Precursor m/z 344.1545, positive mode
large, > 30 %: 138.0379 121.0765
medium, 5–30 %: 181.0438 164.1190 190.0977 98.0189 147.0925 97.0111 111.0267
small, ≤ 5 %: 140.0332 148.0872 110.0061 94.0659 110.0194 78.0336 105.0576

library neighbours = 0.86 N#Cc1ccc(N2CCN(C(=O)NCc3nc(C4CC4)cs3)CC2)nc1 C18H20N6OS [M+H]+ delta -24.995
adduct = [M+H]+
neutral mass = 343.1467
candidate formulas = C17H21N5OS (+1.6 ppm), C15H26N3O2PS (-3.2 ppm), C13H21N5O6 (-5.7 ppm), C11H21ClF3N7 (-7.8 ppm); 50 CHNOPSFCl formulas within 10 ppm
formula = C17H21N5OS
precursor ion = C17H22N5OS+
name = N-[(4-cyclopropyl-1,3-thiazol-2-yl)methyl]-4-(pyridin-2-yl)piperazine-1-carboxamide
smiles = O=C(NCc1nc(C2CC2)cs1)N1CCN(c2ccccn2)CC1
instrument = Bruker timsTOF Pro 2
collision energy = 40 eV
ccs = 178.5
